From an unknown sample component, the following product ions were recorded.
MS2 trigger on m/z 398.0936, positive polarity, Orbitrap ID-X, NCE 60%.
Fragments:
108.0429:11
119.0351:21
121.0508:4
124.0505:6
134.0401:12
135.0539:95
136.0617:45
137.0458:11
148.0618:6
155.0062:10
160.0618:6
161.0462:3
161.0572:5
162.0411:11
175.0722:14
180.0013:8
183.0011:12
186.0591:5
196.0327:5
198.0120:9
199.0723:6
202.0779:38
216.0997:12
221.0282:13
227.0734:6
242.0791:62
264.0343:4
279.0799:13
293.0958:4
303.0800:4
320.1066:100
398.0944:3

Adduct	[M+H]+
Fragments	320.1066 C16H11FN7+; 242.0791 C10H8N7O+; 221.0282 C11H7ClFN2+; 216.0997 C9H10N7+; 202.0779 C11H9FN3+; 183.0011 C9H5ClFO+; 134.0401 C8H5FN+; 119.0351 C5H3N4+
Formula	C18H13ClFN7O
Rdbe	15
Groups	lactam, benzene ring, imidazole, pyrazole, pyrimidine, aryl fluoride, aryl chloride
Smiles	Cc1nn(-c2ncnc3nc[nH]c23)c2c1C(c1ccc(F)cc1Cl)CC(=O)N2
Name	TM-N1324
